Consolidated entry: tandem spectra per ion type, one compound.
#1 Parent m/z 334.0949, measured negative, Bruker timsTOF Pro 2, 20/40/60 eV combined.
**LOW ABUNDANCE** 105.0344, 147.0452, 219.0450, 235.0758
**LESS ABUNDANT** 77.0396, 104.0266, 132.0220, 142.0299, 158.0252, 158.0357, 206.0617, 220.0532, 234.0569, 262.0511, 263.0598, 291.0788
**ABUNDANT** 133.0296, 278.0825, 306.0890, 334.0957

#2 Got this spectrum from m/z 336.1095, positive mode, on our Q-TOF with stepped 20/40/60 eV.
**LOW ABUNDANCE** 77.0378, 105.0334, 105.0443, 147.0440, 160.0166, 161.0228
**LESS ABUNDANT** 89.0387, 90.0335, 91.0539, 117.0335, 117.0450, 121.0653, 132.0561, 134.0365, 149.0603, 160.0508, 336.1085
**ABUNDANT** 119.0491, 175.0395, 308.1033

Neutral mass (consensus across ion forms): 335.1022 from 334.0949 as [M-H]-; 335.1022 from 336.1095 as [M+H]+
Q: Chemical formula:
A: C17H13N5O3
Q: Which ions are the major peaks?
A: from the [M-H]- precursor, 234.0569 C15H8NO2-, 206.0617 C14H8NO-, 158.0252 C9H4NO2-, 133.0296 C8H5O2-, 77.0396 C6H5-
Q: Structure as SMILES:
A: c1ccc(-c2nnn[nH]2)cc1NC(=O)c1cc2cccc(OC)c2o1
